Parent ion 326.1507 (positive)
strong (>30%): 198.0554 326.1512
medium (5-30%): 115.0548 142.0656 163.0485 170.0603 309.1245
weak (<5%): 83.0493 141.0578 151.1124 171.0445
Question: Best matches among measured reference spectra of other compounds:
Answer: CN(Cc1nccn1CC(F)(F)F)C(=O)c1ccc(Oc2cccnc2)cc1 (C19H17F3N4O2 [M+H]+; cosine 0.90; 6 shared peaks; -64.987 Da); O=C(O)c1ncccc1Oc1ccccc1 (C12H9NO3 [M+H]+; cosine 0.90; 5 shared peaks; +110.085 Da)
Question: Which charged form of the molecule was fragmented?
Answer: [M+H]+
Question: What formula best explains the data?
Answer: C18H19N3O3
Question: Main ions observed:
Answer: 309.1245 C18H17N2O3+; 198.0554 C12H8NO2+; 170.0603 C11H8NO+; 142.0656 C10H8N+
Question: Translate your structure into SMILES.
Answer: NC(=O)CC1CCN(C(=O)c2ncccc2Oc2ccccc2)C1
Question: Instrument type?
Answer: Bruker timsTOF Pro 2
Question: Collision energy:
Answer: stepped 20/40/60 eV
Question: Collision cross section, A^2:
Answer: 174.8
